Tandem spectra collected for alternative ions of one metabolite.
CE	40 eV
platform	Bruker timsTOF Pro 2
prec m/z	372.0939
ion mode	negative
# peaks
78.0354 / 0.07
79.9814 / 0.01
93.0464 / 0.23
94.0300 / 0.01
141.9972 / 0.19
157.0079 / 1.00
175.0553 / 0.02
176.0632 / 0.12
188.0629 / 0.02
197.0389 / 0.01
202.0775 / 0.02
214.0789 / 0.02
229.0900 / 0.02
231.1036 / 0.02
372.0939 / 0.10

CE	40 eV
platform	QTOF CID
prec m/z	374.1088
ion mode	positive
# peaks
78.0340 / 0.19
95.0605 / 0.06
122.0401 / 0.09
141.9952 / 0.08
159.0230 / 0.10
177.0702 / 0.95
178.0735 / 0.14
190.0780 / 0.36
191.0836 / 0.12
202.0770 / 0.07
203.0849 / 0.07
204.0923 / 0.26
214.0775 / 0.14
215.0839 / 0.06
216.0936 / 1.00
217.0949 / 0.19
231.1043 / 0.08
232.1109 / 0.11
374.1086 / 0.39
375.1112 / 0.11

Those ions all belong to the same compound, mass 373.1012 from 372.0939 as [M-H]-; 373.1015 from 374.1088 as [M+H]+.
formula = C17H16FN5O2S
fragments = from the [M-H]- precursor, 176.0632 C9H7FN3-, 157.0079 C5H5N2O2S-, 141.9972 C5H4NO2S-, 78.0354 C5H4N-
smiles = O=S(=O)(NC1CCc2nnc(-c3ccc(F)cc3)n2C1)c1cccnc1
